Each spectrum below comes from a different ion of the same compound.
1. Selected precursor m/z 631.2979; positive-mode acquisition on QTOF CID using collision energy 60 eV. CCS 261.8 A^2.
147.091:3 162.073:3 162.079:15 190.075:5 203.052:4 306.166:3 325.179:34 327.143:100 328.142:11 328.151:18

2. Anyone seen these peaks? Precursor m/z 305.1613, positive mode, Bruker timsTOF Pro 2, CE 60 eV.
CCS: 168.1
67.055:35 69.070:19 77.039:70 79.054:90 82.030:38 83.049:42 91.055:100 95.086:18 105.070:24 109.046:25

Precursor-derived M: 304.1543 from 631.2979 as [2M+Na]+, 304.1540 from 305.1613 as [M+H]+.
FORMULA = C15H20N4O3
FRAGMENTS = from the [M+H]+ precursor, 91.055 C7H7+, 83.049 C5H7O+, 79.054 C6H7+, 77.039 C6H5+, 67.055 C5H7+
SMILES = Cn1c(NC2C3CCOC3C2(C)C)c(C#N)c(=O)n(C)c1=O
